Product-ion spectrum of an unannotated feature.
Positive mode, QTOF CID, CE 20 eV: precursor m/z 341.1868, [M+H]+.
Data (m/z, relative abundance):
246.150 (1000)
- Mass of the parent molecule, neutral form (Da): 340.1787
- Molecular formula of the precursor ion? C20H25N2O3+
- Top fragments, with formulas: 246.150 C15H20NO2+
- What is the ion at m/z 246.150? C15H20NO2+
- Proposed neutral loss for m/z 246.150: C5H5NO
- What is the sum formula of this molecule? C20H24N2O3
- Double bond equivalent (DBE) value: 10
- Functional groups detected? amide; methoxy; benzene ring; pyridine; pyrrolidine
- Proposed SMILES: COC1CC(COc2cccnc2)N(C(=O)Cc2ccccc2C)C1
- Record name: 1-[(2S,4R)-4-methoxy-2-[(pyridin-3-yloxy)methyl]pyrrolidin-1-yl]-2-(2-methylphenyl)ethan-1-one
